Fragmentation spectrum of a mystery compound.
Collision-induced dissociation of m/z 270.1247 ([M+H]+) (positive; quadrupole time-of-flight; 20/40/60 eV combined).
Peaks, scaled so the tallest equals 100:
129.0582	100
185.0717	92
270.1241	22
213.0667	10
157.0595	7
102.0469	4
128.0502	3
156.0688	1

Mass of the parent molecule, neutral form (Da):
269.1164
Formula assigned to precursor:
C15H16N3O2+
Main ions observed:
213.0667 C12H9N2O2+, 185.0717 C11H9N2O+, 129.0582 C9H7N+
Identify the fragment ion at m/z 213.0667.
C12H9N2O2+
What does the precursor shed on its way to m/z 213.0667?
C3H7N
Based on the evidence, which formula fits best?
C15H15N3O2
Anyone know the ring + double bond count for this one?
10
Detected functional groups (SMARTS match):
amide; benzene ring; pyridine
Annotation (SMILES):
C=CCNC(=O)CNC(=O)c1ccnc2ccccc12
